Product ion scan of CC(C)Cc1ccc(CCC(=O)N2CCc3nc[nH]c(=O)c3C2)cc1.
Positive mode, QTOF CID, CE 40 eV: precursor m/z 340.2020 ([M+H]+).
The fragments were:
above 30% of base peak: 108.045 [C6H6NO+] 123.056 [C6H7N2O+]
5-30%: 80.050 [C5H6N+] 105.070 [C8H9+] 125.072 [C6H9N2O+] 135.056 [C7H7N2O+] 147.118 [C11H15+] 152.083 [C7H10N3O+]
